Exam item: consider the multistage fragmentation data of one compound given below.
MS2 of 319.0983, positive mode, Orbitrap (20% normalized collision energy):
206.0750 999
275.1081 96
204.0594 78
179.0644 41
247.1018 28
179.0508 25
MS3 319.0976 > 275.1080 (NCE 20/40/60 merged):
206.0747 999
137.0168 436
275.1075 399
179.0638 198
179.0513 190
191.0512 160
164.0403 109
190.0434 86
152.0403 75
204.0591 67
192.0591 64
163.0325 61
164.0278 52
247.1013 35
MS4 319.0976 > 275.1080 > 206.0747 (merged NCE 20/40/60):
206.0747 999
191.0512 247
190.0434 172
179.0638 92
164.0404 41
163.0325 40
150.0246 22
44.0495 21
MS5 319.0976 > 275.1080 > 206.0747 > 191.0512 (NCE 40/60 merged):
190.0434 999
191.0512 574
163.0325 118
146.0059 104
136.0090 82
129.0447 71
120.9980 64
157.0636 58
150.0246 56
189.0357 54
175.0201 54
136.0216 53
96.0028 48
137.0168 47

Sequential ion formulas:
C13H15N6O2S+ -(CO2)-> C12H15N6S+ -(C2H3N3)-> C10H12N3S+ -(CH3)-> C9H9N3S+
Q: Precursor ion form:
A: [M+H]+
Q: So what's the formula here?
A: C13H14N6O2S
Q: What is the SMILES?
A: n1nc(C(=O)O)cn1CCNc1ncnc2sc(CC)cc12
